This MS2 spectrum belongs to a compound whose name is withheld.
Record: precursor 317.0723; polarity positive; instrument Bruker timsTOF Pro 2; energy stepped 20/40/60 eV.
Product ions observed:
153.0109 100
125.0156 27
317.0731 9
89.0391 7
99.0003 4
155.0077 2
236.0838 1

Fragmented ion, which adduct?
[M+H]+
Molecular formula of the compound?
C13H17ClN2O3S
Structural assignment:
Cc1ccc(C(=O)N2CCCC(S(N)(=O)=O)C2)c(Cl)c1
